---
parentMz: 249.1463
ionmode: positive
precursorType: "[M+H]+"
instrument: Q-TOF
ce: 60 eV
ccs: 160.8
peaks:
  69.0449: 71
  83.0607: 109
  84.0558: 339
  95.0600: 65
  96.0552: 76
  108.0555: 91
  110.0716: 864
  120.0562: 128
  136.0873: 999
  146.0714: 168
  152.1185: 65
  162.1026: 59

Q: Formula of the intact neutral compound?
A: C11H16N6O
Q: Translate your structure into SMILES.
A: CC(C)c1cc(NC(=O)C(C)n2cncn2)[nH]n1
